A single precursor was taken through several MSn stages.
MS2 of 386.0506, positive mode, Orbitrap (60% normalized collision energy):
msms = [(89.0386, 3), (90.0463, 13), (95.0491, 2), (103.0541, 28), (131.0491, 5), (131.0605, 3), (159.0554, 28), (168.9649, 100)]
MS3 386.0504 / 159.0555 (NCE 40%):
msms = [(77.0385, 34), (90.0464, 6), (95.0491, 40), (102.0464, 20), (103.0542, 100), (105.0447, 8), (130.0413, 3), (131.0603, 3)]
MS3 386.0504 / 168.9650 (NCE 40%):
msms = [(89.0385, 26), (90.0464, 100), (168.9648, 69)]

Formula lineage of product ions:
C18H17BrN3O2+, minus C9H10BrNO gives C9H7N2O+
C18H17BrN3O2+, minus C11H11N3O2 gives C7H6Br+
1. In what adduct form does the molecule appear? [M+H]+
2. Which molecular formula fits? C18H16BrN3O2
3. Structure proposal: CN(Cc1ccccc1Br)C(=O)Cc1n[nH]c(=O)c2ccccc12
